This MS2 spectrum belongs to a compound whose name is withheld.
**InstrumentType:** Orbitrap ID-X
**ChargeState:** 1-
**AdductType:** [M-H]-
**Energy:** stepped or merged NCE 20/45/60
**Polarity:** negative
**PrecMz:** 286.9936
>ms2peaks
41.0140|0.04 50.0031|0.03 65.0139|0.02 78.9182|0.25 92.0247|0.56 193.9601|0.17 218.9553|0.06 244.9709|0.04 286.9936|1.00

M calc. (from [M-H]-): 286.9936 + 1.0073 = 288.0009 Da
The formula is C12H9BrN4 (-0.6 ppm, RDBE 10).
Going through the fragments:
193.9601 C8H5BrN-, loss of C4H3N3
92.0247 C4H2N3-, loss of C8H6BrN
78.9182 Br-, loss of C12H8N4; bromide
Portions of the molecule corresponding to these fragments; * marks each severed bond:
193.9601 *c1c[nH]c2ccc(Br)cc12
92.0247 *c1ccnc(N)n1
Known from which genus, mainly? Aplidium
Matched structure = 4-(5-bromo-1H-indol-3-yl)pyrimidin-2-amine, C12H9BrN4, Nc1nccc(-c2c[nH]c3ccc(Br)cc23)n1
